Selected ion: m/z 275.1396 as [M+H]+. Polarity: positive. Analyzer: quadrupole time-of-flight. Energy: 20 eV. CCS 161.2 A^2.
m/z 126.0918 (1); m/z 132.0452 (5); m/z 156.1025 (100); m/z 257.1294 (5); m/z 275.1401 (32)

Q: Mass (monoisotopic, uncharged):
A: 274.1317
Q: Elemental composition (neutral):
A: C15H18N2O3
Q: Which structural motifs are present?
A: carboxylic acid; tertiary amine; benzene ring; pyrrolidine
Q: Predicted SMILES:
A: O=C(O)CCC1CCCN1Cc1nc2ccccc2o1
